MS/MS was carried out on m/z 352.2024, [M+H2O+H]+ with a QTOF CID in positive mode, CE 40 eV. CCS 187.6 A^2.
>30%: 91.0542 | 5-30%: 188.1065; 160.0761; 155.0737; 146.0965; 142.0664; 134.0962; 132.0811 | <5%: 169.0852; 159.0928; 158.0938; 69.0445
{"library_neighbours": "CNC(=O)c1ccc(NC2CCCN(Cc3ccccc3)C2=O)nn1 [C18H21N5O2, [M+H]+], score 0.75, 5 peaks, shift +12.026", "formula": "C18H24FN3O2", "fragments": "134.0962 C9H12N+; 132.0811 C9H10N+; 91.0542 C7H7+", "diagnostic_ions": "91.0542 = benzyl/tropylium", "name": "(2R)-N-[(3R)-1-[(4-fluorophenyl)methyl]piperidin-3-yl]-6-oxopiperidine-2-carboxamide", "smiles": "C1CCC(NC(=O)C2CCCC(=O)N2)CN1Cc1ccc(F)cc1"}
